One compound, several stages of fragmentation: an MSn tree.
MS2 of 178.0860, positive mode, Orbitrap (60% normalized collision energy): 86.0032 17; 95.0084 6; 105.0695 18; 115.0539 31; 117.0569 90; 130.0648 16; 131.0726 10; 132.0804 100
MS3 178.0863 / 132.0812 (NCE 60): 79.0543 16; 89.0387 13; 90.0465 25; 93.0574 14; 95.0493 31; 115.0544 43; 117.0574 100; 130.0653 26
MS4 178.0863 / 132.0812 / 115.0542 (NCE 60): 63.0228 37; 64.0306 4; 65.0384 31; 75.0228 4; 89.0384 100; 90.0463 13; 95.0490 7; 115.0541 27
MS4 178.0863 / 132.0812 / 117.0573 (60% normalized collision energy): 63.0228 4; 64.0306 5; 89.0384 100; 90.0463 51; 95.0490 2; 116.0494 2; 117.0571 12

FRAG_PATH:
C10H12NO2+, minus CH2O2 gives C9H10N+, minus H3N gives C9H7+
C10H12NO2+, minus CH2O2 gives C9H10N+, minus CH3 gives C8H7N+
1. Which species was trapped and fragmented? [M+H]+
2. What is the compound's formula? C10H11NO2
3. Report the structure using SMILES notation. O=C(O)C1CCNc2ccccc21
4. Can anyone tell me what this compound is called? 1,2,3,4-tetrahydroquinoline-4-carboxylic acid
